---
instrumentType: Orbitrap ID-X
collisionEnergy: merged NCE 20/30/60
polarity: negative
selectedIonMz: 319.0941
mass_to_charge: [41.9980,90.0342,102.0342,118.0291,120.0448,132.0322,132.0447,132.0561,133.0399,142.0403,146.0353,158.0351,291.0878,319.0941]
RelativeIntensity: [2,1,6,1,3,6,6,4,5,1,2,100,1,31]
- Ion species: [M-H]-
- Give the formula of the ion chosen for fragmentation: C16H11N6O2-
- For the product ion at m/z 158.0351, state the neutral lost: C8H7N3O
- Elemental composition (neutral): C16H12N6O2
- What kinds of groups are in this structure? amide, benzene ring, imidazole
- Report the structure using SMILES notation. O=C(Cn1nnc2ccccc2c1=O)Nc1nc2ccccc2[nH]1
